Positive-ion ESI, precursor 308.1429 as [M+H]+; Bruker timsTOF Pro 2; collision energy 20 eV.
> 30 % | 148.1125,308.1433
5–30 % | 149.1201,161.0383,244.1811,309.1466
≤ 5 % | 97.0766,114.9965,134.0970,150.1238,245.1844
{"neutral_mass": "307.1354", "precursor_ion": "C15H22N3O2S+", "formula": "C15H21N3O2S", "groups": "aniline nitrogen, sulfonamide, benzene ring, pyrazole", "smiles": "CCn1nccc1S(=O)(=O)N(C)c1ccc(C(C)C)cc1", "name": "1-ethyl-N-methyl-N-[4-(propan-2-yl)phenyl]-1H-pyrazole-5-sulfonamide"}
